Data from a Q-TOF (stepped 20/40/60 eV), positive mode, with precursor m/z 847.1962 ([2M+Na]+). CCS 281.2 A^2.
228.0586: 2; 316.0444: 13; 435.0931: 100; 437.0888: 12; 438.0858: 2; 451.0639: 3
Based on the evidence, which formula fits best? C20H20N4O2S2
